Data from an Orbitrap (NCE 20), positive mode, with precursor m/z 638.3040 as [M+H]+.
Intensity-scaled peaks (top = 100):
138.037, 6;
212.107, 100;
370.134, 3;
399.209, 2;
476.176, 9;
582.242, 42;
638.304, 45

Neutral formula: C38H43N3O4S
SMILES: CCOc1ccc(-c2ccc(Cn3c(CC(C)(C)C(=O)O)c(SC(C)(C)C)c4cc(OCc5ccc(C)cn5)ccc43)cc2)cn1
Can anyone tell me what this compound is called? Fiboflapon
